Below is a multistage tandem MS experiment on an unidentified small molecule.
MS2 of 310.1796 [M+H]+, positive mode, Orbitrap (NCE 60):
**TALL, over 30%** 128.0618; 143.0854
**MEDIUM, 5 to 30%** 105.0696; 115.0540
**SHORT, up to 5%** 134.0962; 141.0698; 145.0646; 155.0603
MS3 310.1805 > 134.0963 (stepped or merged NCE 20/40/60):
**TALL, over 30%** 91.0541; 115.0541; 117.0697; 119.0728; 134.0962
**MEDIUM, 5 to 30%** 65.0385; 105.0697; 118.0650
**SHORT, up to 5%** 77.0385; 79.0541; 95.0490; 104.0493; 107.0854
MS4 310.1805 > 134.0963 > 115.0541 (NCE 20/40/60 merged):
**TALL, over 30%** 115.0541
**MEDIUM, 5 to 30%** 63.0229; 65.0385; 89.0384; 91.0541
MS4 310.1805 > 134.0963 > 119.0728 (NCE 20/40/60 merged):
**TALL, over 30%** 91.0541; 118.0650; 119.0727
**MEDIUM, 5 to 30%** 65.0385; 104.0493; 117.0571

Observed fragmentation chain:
C20H24NO2+ -(C11H12O2)-> C9H12N+ -(H5N)-> C9H7+
C20H24NO2+ -(C11H12O2)-> C9H12N+ -(CH3)-> C8H9N+
{"formula": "C20H23NO2", "smiles": "Cc1cccc(CC(=O)NCC2(O)CCc3ccccc3C2)c1"}
